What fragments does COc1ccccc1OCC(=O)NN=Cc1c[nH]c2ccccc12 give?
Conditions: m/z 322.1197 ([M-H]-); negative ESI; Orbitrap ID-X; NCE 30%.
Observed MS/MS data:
146.060 100
141.045 42
123.044 40
142.065 11
199.074 9
108.021 9
322.119 7
157.064 6
198.066 3
158.072 3
155.061 2
128.050 2
